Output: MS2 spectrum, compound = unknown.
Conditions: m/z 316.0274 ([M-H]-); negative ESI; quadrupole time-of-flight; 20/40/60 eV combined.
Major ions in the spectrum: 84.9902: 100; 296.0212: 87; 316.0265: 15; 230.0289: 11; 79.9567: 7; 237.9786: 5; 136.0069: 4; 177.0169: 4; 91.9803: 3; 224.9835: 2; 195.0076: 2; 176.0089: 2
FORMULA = C10H11F4NO4S
SMILES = CC(O)CNS(=O)(=O)c1c(F)cccc1OC(F)(F)F
